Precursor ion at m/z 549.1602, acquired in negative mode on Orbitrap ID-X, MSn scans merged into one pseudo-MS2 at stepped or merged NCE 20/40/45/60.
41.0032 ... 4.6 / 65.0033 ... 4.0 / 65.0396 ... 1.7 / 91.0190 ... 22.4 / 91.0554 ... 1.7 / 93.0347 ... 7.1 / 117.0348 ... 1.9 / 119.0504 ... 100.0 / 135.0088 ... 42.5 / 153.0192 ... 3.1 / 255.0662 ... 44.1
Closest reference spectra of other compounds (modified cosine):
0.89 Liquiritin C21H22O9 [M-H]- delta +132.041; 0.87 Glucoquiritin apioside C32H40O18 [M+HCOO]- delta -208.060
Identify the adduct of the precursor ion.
[M-H]-
Formula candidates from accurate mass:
C26H30O13 (-2.1 ppm), C18H37Cl2N6O5PS (+2.5 ppm), C23H25ClF2N8O4 (+3.5 ppm), C21H33F3O11S (-3.8 ppm), C26H34Cl2F2O6 (-4.7 ppm); 315 CHNOPSFCl formulas within 5 ppm
What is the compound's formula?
C26H30O13
Which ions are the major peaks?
255.0662 C15H11O4-, 135.0088 C7H3O3-, 119.0504 C8H7O-, 93.0347 C6H5O-, 91.0190 C6H3O-
The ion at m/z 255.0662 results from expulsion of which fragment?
C11H18O9
List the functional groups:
ketone, phenol, alcohol, glycoside, benzene ring
Putative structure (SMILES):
OC1C(OC2C(Oc3ccc(C4CC(=O)c5ccc(O)cc5O4)cc3)OC(CO)C(O)C2O)OCC1(O)CO
Record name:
Liquiritin apioside
